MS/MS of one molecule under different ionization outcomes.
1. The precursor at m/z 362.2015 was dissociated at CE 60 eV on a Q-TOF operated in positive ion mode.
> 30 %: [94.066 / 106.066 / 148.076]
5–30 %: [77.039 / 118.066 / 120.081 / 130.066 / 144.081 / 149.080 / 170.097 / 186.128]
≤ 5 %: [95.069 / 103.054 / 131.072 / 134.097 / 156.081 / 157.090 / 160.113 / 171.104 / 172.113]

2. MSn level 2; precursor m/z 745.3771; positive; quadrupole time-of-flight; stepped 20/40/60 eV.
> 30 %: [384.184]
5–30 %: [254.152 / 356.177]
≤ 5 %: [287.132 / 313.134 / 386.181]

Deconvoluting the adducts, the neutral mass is 361.1942 from 362.2015 as [M+H]+; 361.1939 from 745.3771 as [2M+Na]+.
Formula	C18H27N5OS
Fragments	from the [M+H]+ precursor, 186.128 C13H16N+; 170.097 C12H12N+; 144.081 C10H10N+; 130.066 C9H8N+; 77.039 C6H5+
Smiles	CCn1nnnc1SCCC(=O)Nc1c(C(C)C)cccc1C(C)C
